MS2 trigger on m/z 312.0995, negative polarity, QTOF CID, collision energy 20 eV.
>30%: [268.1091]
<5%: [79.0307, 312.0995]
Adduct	[M-H]-
Neutral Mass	313.1063
Formula	C16H15N3O4
Groups	carboxylic acid; amide; methoxy; benzene ring
Name	5-{[1-(4-methoxyphenyl)cyclopropyl]carbamoyl}pyrazine-2-carboxylic acid
Smiles	O=C(NC1(c2ccc(OC)cc2)CC1)c1cnc(C(=O)O)cn1
